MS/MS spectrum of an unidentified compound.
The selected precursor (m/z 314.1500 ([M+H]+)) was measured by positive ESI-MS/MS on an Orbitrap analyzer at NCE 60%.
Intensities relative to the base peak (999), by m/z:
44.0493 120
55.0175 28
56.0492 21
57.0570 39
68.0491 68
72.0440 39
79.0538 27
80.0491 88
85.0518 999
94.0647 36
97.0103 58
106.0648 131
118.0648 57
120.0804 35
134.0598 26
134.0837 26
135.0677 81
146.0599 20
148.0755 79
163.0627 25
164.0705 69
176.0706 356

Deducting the [M+H]+ adduct from the precursor gives 314.1500 - 1.0073 = 313.1427 Da.
A 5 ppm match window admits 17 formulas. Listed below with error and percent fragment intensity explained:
C17H19N3O3 +0.3 ppm, 98%
C12H20ClN7O +3.0 ppm, 98%
C14H20FN3O4 -3.4 ppm, 98%
C11H20N7O2P +3.6 ppm, 98%
Fragment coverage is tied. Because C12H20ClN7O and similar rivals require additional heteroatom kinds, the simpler C17H19N3O3 is chosen (+0.3 ppm; RDBE 10).
Explaining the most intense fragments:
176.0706 C10H10NO2+, loss of C7H10N2O
148.0755 C9H10NO+, loss of C8H10N2O2
135.0677 C8H9NO+, loss of C9H11N2O2
106.0648 C7H8N+, loss of C10H12N2O3
85.0518 C4H7NO+, loss of C13H13N2O2
80.0491 C5H6N+, loss of C12H14N2O3
44.0493 C2H6N+, loss of C15H14N2O3
Correct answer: O=C(COc1ccc2c(c1)NC(=O)CC2)NCCn1cccc1 with formula C17H19N3O3
